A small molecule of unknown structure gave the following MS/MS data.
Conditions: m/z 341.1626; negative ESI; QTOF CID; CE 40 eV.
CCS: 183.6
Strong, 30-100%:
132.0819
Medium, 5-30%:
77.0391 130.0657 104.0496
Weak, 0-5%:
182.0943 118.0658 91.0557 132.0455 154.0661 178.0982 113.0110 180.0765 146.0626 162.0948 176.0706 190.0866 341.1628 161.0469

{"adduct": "[M-H]-", "neutral_mass": "342.1692", "precursor_ion": "C18H21N4O3-", "fragments": "132.0819 C9H10N-; 130.0657 C9H8N-; 104.0496 C7H6N-; 77.0391 C6H5-", "formula": "C18H22N4O3", "rdbe": "10", "groups": "amide; lactam; benzene ring; morpholine; pyrazole", "smiles": "O=C(NCCCn1cccn1)C1COCC(=O)N1Cc1ccccc1", "name": "4-benzyl-5-oxo-N-[3-(1H-pyrazol-1-yl)propyl]morpholine-3-carboxamide"}
